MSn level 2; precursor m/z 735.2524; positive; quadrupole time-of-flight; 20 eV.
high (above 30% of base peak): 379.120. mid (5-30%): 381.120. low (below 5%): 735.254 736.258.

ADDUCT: [2M+Na]+
NEUTRAL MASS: 356.1307
FORMULA: C18H20N4O2S
